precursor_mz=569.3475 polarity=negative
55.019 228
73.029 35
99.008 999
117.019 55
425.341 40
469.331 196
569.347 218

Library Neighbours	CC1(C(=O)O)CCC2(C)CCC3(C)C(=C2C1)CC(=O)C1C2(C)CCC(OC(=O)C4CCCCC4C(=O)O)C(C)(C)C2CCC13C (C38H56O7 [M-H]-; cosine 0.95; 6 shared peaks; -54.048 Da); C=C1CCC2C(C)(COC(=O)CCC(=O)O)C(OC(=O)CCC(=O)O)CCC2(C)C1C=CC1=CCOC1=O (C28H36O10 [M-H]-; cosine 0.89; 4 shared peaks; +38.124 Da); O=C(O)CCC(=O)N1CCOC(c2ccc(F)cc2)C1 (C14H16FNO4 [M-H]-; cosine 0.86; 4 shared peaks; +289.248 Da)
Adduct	[M-H]-
Formula	C34H50O7
Name	carbenoxolone
Smiles	CC1(C(=O)O)CCC2(C)CCC3(C)C(=CC(=O)C4C5(C)CCC(OC(=O)CCC(=O)O)C(C)(C)C5CCC43C)C2C1
Instrument	Orbitrap ID-X, MSn scans merged into one pseudo-MS2
Collision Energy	stepped or merged NCE 20/40/45/60
